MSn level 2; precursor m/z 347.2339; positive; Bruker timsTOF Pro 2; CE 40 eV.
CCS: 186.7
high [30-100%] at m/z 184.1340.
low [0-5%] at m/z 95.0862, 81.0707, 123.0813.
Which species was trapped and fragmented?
[M+H]+
Top-ranked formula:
C20H30N2O3
Which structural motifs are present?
carboxylic acid; amide; tertiary amine; benzene ring; piperidine
Please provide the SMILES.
C(C)(C(=O)NCCc1ccccc1C)N1CCCC(CCC(=O)O)C1
